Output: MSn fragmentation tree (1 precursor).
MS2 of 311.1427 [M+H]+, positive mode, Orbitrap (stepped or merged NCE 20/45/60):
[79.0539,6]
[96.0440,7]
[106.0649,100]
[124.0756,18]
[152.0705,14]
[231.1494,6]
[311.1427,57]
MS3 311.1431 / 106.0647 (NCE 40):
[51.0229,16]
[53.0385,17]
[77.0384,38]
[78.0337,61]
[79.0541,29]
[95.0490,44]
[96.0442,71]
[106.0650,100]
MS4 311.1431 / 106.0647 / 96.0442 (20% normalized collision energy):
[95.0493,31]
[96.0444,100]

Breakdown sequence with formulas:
C15H23N2O3S+, minus C8H15NO3S gives C7H8N+
FORMULA	C15H22N2O3S
SMILES	CCc1cccnc1C(=O)N1CCCC(S(C)(=O)=O)CC1
